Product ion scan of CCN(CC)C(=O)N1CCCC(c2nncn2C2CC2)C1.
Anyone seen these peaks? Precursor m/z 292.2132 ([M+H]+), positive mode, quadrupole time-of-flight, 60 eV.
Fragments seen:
30-100%: 72.045, 120.056, 134.072, 136.087. 5-30%: 77.040, 79.054, 82.040, 91.055, 92.050, 96.056, 100.076, 108.057, 122.072, 148.088, 162.103, 219.124.
Ion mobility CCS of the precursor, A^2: 167.9
